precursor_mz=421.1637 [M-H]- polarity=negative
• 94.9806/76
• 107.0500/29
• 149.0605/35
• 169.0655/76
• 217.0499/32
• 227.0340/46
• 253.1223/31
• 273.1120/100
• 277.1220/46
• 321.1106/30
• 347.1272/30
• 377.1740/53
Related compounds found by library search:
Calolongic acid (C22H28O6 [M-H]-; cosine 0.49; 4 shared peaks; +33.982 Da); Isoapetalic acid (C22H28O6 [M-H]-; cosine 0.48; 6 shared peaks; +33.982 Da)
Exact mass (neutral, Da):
422.1729
What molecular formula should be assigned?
C25H26O6
Identify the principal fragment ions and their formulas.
377.1740 C24H25O4-; 277.1220 C19H17O2-; 273.1120 C16H17O4-; 169.0655 C12H9O-; 149.0605 C9H9O2-
Identify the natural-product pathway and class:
Shikimates and Phenylpropanoids / Coumarins / Pyranocoumarins
Identify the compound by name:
3-[(7S,8S)-5-hydroxy-2,2,7,8-tetramethyl-6-oxo-7,8-dihydropyrano[3,2-g]chromen-10-yl]-3-phenylpropanoic acid
Write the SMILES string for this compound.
CC1Oc2c(c(O)c3c(c2C(CC(=O)O)c2ccccc2)OC(C)(C)C=C3)C(=O)C1C
Anyone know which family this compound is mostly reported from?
Calophyllaceae
Which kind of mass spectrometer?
Orbitrap ID-X
Which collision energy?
NCE 60%
